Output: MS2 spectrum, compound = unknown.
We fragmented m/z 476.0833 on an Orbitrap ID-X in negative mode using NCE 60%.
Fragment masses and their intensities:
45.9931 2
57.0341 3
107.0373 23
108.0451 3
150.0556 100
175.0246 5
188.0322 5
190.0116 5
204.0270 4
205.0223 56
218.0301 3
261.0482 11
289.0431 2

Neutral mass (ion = [M+Cl]-): 476.0833 - 34.9694 = 441.1139 Da.
133 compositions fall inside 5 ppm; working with C19H18F3N3O6 (-2.0 ppm; RDBE 11).
Interpreting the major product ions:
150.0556 C8H8NO2-, loss of C11H10ClF3N2O4
108.0451 C6H6NO-, loss of C13H12ClF3N2O5
57.0341 C3H5O-, loss of C16H13ClF3N3O5
Rough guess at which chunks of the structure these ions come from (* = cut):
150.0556 *Oc1ccc(NC(C)=O)cc1
108.0451 *Nc1ccc(O*)cc1
57.0341 *CC(*)(C)O
Compound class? Benzene and substituted derivatives / Anilides
On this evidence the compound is Andarine (C19H18F3N3O6), SMILES c1(C(F)(F)F)cc(NC(=O)C(C)(O)COc2ccc(NC(C)=O)cc2)ccc1[N+](=O)[O-].
